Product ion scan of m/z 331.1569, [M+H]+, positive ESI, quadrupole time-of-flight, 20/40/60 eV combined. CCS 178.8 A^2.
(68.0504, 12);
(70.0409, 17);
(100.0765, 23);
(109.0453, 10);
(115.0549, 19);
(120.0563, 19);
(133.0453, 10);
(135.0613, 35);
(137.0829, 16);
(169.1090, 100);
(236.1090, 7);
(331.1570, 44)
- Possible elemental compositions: C17H19FN4O2 (+1.3 ppm), C16H23FO6 (+5.3 ppm), C12H17F3N8 (-9.7 ppm); 51 CHNOPSFCl formulas within 10 ppm
- Predicted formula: C17H19FN4O2
- Peak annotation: 135.0613 C9H8F+, 100.0765 C5H10NO+, 70.0409 C2H4N3+
- What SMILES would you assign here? COC1CC(c2ncn[nH]2)N(C(=O)CC=Cc2ccccc2F)C1
